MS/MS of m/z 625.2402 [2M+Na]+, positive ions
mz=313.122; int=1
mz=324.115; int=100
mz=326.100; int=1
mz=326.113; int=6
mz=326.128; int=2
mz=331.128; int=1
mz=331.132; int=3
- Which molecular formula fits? C16H19N3OS
- Major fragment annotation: 324.115 C16H19N3NaOS+
- Instrument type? Bruker timsTOF Pro 2
- Energy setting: 20/40/60 eV combined
- CCS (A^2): 249.2
